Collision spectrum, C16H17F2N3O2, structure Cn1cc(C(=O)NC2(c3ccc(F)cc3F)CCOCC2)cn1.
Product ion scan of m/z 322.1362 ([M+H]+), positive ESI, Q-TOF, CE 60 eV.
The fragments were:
83.0606=0.077
101.0203=0.039
101.0390=0.057
109.0403=0.463
119.0309=0.082
121.0455=0.052
127.0357=1.000
133.0451=0.042
139.0359=0.175
141.0517=0.038
147.0354=0.029
151.0361=0.037
152.0444=0.039
153.0518=0.057
164.0446=0.093
167.0669=0.024
